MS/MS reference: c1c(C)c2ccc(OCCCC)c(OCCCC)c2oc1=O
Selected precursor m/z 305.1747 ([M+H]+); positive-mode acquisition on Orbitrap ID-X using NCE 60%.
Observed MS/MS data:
below 5% at m/z 164.047 [C9H8O3+] / 175.039 [C10H7O3+] / 205.050 [C11H9O4+] / 131.049 [C9H7O+].
5-30% at m/z 103.054 / 119.049 / 192.042 [C10H8O4+] / 91.054 / 137.060.
above 30% of base peak at m/z 193.050 [C10H9O4+] / 147.044 [C9H7O2+].
